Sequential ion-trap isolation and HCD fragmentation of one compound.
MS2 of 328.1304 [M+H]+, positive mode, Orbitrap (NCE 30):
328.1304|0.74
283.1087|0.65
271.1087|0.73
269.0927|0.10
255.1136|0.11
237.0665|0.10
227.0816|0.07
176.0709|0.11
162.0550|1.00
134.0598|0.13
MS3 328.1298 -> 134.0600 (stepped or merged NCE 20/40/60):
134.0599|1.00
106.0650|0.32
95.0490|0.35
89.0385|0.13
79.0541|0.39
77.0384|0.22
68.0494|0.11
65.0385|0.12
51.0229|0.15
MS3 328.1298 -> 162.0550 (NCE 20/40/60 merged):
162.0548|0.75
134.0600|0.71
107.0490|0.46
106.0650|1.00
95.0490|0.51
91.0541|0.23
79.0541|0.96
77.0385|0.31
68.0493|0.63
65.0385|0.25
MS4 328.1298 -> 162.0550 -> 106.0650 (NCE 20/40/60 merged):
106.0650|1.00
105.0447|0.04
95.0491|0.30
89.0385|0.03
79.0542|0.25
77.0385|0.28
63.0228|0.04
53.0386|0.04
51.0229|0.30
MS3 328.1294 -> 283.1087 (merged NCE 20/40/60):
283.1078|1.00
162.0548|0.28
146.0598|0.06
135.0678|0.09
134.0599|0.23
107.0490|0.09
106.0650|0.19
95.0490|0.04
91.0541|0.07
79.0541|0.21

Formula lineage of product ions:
C17H18N3O4+ -(C9H10N2O3)-> C8H8NO+
C17H18N3O4+ -(C8H10N2O2)-> C9H8NO2+ -(C2O2)-> C7H8N+
C17H18N3O4+ -(CH3NO)-> C16H15N2O3+
formula	C17H17N3O4
smiles	NC(=O)COc1ccc(NC(=O)c2cc(C3CC3)[nH]c(=O)c2)cc1
name	N-[4-(carbamoylmethoxy)phenyl]-6-cyclopropyl-2-oxo-1,2-dihydropyridine-4-carboxamide
